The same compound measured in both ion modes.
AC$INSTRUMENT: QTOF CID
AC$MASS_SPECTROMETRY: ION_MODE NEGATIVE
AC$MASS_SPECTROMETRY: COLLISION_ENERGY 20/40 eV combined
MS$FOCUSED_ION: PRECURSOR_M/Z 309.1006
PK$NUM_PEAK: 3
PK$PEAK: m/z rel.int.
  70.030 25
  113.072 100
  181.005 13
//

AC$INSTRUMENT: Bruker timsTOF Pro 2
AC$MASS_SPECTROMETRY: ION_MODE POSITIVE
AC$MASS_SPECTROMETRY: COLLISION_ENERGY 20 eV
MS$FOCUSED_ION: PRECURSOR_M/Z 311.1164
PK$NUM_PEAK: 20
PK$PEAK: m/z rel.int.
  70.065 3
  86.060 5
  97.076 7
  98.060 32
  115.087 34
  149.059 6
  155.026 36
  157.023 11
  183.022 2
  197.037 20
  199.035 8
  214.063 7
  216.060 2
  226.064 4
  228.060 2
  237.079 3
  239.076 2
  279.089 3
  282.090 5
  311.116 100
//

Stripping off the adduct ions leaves 310.1079 from 309.1006 as [M-H]-; 310.1091 from 311.1164 as [M+H]+.
FORMULA: C15H19ClN2O3
FRAGMENTS: from the [M+H]+ precursor, 197.037 C10H10ClO2+; 155.026 C8H8ClO+; 115.087 C5H11N2O+; 98.060 C5H8NO+; 97.076 C5H9N2+
SMILES: COC(=O)CC(NC(=O)C1CCNC1)c1ccc(Cl)cc1
